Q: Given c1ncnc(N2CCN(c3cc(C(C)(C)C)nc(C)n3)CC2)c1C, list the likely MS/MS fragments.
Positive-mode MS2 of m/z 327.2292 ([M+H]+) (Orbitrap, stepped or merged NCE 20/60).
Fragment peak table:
strong (>30%): 162.1023 [C9H12N3+] 327.2298 [C18H27N6+]
medium (5-30%): 91.0539 136.0866 [C7H10N3+] 177.1259 [C10H15N3+] 192.1492 [C11H18N3+] 202.1596 218.1651 [C13H20N3+]
